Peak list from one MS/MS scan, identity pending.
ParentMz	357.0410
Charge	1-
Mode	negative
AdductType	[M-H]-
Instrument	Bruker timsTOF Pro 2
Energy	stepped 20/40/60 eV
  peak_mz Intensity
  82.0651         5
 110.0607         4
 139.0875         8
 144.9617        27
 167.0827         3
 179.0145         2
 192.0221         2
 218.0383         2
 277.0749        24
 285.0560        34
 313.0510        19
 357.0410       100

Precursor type [M-H]-; M(neutral) = 357.0410 + 1.0073 = 358.0483 Da.
Of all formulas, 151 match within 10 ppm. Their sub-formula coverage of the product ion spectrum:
C14H16ClN2O5P -0.7 ppm, 96%
C15H16Cl2N2O4 -1.2 ppm, 96%
C9H13F2N4O7P -2.0 ppm, 96%
Rather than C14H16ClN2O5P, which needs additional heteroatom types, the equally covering C15H16Cl2N2O4 is selected (-1.2 ppm, RDBE 8).
Fragments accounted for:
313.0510 C14H15Cl2N2O2-, loss of carbon dioxide (CO2)
285.0560 C13H15Cl2N2O-, loss of C2O3
277.0749 C14H14ClN2O2-, loss of CHClO2
167.0827 C8H11N2O2-, loss of C7H4Cl2O2
144.9617 C6H3Cl2-, loss of C9H12N2O4
139.0875 C7H11N2O-, loss of C8H4Cl2O3
110.0607 C6H8NO-, loss of C9H7Cl2NO3
82.0651 C5H8N-, loss of C10H7Cl2NO4
Candidate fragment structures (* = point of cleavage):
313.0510 *C1CCC(C(=O)NC)CN1C(=O)c1cc(Cl)ccc1Cl
144.9617 *c1cc(Cl)ccc1Cl
139.0875 *C1CCC(C(=O)NC)CN1*
110.0607 *CCC(C*)C(=O)NC
Structure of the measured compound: (2S,5S)-1-(2,5-dichlorobenzoyl)-5-(methylcarbamoyl)piperidine-2-carboxylic acid, C15H16Cl2N2O4, CNC(=O)C1CCC(C(=O)O)N(C(=O)c2cc(Cl)ccc2Cl)C1.
Stereo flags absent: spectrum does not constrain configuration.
